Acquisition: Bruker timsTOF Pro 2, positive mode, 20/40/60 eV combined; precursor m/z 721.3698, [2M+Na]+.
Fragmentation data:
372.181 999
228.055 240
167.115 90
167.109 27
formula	C17H24FN5O2
smiles	CN(CCN1CCOCC1)C(=O)NCCNc1cccc(F)c1C#N
name	1-{2-[(2-cyano-3-fluorophenyl)amino]ethyl}-3-methyl-3-[2-(morpholin-4-yl)ethyl]urea
